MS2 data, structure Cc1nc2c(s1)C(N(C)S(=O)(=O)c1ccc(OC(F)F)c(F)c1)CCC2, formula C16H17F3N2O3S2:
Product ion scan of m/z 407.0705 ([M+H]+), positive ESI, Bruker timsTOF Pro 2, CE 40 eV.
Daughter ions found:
407.072 : 52 C16H18F3N2O3S2+, 182.088 : 44, 181.080 : 14, 167.064 : 100 C8H11N2S+, 154.057 : 82, 153.057 : 85, 152.054 : 30, 139.034 : 11
